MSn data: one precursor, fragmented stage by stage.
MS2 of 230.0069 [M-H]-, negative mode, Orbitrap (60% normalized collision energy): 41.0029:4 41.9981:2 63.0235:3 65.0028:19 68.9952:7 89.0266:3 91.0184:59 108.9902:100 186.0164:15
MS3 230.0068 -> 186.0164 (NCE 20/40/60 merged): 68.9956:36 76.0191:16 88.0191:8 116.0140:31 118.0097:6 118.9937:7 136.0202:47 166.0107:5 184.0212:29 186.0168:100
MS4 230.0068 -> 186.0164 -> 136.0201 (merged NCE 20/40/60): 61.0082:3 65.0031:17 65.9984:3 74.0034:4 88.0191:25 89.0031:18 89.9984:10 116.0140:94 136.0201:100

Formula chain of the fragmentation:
C9H3F3NO3- -(CO2)-> C8H3F3NO- -(CF2)-> C7H3FNO-
- What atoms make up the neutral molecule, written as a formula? C9H4F3NO3
- Annotated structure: O=C(O)c1ccc2nc(C(F)(F)F)oc2c1
